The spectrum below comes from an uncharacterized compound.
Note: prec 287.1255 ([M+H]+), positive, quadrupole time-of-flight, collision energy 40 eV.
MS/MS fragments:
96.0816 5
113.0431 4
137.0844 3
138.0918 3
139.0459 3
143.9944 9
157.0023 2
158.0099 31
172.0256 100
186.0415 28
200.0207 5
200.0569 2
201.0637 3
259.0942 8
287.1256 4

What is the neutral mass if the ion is [M+H]+? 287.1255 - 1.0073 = 286.1182 Da.
Formula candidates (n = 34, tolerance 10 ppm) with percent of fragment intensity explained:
C9H19FN2O7 +2.1 ppm, 90%
C13H22N2OS2 +3.0 ppm, 96%
C7H19ClN6O4 +9.1 ppm, 82%
C11H13F3N6 +9.9 ppm, 54%
Given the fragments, C13H22N2OS2 is the most plausible formula (+3.0 ppm; RDBE 4).
Main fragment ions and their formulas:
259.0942 C11H19N2OS2+, loss of ethylene (C2H4)
200.0207 C8H10NOS2+, loss of C5H13N
186.0415 C8H12NS2+, loss of C5H11NO
172.0256 C7H10NS2+, loss of C6H13NO
158.0099 C6H8NS2+, loss of C7H15NO
143.9944 C5H6NS2+, loss of C8H17NO
96.0816 C6H10N+, loss of C7H13NOS2
Structural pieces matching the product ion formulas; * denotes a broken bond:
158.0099 *c1sc(SCC)nc1C
Identified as CCSc1nc(C)c(C(CC)C(=O)N(C)CC)s1 (molecular formula C13H22N2OS2).
